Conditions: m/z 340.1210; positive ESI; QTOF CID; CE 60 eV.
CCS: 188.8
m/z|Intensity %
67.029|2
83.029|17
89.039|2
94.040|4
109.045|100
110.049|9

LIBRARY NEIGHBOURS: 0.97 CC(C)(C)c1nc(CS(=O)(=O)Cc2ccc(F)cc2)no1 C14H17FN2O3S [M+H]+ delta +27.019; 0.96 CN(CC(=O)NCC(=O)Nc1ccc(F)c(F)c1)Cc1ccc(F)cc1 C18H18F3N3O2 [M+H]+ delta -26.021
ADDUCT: [M+H]+
CANDIDATE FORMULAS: C17H14FN5O2 (+1.7 ppm), C10H19FN5O5P (+8.7 ppm), C11H18F5NO5 (+9.5 ppm); 66 CHNOPSFCl formulas within 10 ppm
FORMULA: C17H14FN5O2
PRECURSOR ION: C17H15FN5O2+
DIAGNOSTIC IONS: 109.045 = fluorobenzyl
SMILES: Nc1nccnc1C(=O)Nc1cccn(Cc2ccc(F)cc2)c1=O
